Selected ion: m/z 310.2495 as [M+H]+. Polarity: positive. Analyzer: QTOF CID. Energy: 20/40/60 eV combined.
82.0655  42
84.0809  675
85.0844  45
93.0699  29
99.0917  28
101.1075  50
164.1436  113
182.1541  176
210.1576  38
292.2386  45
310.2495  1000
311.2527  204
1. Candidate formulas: C10H31N9S (-0.3 ppm), C17H31N3O2 (+1.9 ppm), C12H32ClN7 (+4.7 ppm), C15H30F3N3 (+9.8 ppm); 7 CHNOPSFCl formulas within 10 ppm
2. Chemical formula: C17H31N3O2
3. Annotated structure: CN1CCN(C(=O)CN2CCCC2C2CCCCC2O)CC1
